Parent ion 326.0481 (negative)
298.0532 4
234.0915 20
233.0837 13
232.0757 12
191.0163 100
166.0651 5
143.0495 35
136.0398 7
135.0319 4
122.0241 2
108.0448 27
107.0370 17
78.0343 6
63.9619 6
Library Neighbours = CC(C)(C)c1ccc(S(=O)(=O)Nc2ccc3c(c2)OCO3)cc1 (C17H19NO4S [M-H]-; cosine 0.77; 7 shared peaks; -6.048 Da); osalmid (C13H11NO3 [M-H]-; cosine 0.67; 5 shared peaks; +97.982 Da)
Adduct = [M-H]-
Neutral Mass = 327.0565
Formula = C17H13NO4S
Neutral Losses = CO (carbon monoxide) to 298.0532
Smiles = c1cccc2cc(S(=O)(=O)Nc3ccc4c(c3)OCO4)ccc12
Name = N-(1,3-benzodioxol-5-yl)naphthalene-2-sulfonamide
Instrument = Orbitrap ID-X
Collision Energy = NCE 60%
